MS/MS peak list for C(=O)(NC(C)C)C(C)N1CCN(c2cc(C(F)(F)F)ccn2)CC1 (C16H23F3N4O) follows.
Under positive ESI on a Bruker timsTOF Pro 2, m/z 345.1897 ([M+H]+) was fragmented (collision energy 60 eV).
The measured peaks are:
> (215.080;100.0)
> (200.056;15.8)
> (199.049;6.7)
> (189.064;55.2)
> (187.049;14.1)
> (163.049;7.4)
> (162.053;8.0)
> (146.021;70.7)
Ion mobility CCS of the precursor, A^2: 184.4
